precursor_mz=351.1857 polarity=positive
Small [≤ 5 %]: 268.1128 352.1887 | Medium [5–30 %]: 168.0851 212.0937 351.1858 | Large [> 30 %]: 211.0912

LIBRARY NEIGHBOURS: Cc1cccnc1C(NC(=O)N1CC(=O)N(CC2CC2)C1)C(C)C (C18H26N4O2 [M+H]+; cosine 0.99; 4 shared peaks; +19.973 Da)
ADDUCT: [M+H]+
FORMULA: C17H26N4O2S
RDBE: 7
SMILES: CC(C)(C)c1csc(CCNC(=O)N2CC(=O)N(CC3CC3)C2)n1
INSTRUMENT: Bruker timsTOF Pro 2
COLLISION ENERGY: 20 eV
CCS: 190.7
